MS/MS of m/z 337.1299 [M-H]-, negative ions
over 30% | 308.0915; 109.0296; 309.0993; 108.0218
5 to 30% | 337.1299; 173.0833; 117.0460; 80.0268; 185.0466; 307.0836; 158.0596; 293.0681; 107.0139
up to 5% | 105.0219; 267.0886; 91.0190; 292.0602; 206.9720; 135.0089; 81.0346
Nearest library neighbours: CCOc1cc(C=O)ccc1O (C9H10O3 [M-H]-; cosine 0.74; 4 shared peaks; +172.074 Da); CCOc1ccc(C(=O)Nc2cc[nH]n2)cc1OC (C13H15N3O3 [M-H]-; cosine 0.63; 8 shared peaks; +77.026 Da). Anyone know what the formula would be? C18H18N4O3. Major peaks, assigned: 309.0993 C16H13N4O3-, 308.0915 C16H12N4O3-, 307.0836 C16H11N4O3-, 185.0466 C9H5N4O-, 158.0596 C8H6N4-. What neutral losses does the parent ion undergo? C2H4 (ethylene) to 309.0993. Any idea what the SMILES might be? CCOc1ccc(C(=O)Nc2cccc(-c3ncn[nH]3)c2)cc1OC. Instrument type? Orbitrap ID-X, MSn scans merged into one pseudo-MS2. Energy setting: merged NCE 20/30/40/60.
